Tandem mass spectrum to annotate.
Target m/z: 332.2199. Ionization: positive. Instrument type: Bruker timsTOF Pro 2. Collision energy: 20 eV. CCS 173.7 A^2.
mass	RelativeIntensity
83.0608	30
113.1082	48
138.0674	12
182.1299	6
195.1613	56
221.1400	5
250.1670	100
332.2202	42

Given [M+H]+, one obtains M = 332.2199 - 1.0073 = 331.2126 Da.
A 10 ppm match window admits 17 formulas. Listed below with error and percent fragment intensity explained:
C16H25N7O +1.7 ppm, 100%
C15H29N3O5 +5.7 ppm, 95%
C16H30FN3OS +9.8 ppm, 100%
Coverage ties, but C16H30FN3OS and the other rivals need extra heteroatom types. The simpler C16H25N7O is right (+1.7 ppm; RDBE 8).
Fragment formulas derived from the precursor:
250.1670 C12H20N5O+, loss of C4H6N2
195.1613 C10H19N4+, loss of C6H7N3O
138.0674 C6H8N3O+, loss of C10H18N4
113.1082 C6H13N2+, loss of C10H13N5O
83.0608 C4H7N2+, loss of C12H19N5O
Fragments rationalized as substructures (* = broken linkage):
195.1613 *N1CCN(CC)C(c2nccn2C)C1
138.0674 *C(=O)NCCn1cccn1
113.1082 *C1CN(*)CCN1CC
In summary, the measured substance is CCN1CCN(C(=O)NCCn2cccn2)CC1c1nccn1C, of composition C16H25N7O.
